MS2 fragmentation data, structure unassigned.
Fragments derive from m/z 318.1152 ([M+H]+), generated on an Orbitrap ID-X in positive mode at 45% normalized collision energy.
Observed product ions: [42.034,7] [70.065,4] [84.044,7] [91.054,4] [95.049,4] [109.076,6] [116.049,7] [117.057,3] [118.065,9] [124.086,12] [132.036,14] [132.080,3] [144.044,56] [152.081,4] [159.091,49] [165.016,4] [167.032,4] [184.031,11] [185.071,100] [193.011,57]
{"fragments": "185.071 C11H9N2O+, 159.091 C10H11N2+, 132.036 C4H4F2N3+", "formula": "C15H13F2N5O", "rdbe": "11", "smiles": "Cc1nn(-c2ccccc2)cc1C(=O)Nc1cnn(C(F)F)c1"}
